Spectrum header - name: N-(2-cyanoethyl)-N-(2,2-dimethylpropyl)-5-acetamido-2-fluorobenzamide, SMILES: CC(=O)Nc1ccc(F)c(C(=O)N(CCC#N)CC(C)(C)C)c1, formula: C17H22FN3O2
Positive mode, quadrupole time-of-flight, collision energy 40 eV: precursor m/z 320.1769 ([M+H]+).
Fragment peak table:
# m/z;Rel. Int.;ion
110.0404;3;C6H5FN+
111.0241;4;
112.0559;6;C6H7FN+
137.0512;4;
138.0359;9;C7H5FNO+
152.0511;4;C8H7FNO+
155.0620;4;
179.0624;5;C9H8FN2O+
180.0464;100;C9H7FNO2+
197.0725;2;C9H10FN2O2+
